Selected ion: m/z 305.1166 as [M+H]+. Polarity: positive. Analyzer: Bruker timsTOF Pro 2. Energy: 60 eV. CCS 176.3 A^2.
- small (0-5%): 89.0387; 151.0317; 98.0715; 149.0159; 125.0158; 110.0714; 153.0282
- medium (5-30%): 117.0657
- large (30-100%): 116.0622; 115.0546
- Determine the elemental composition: C15H17ClN4O
- MS2 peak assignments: 116.0622 C9H8+, 115.0546 C9H7+, 89.0387 C7H5+
- Do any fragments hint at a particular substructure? 125.0158 = chlorobenzyl
- Number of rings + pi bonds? 9
- Functional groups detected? amide; benzene ring; aryl chloride
- Name: 1-(4-chlorophenyl)-N-[(4,5-dimethyl-4H-1,2,4-triazol-3-yl)methyl]cyclopropane-1-carboxamide
- Which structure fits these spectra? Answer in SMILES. Cc1nnc(CNC(=O)C2(c3ccc(Cl)cc3)CC2)n1C
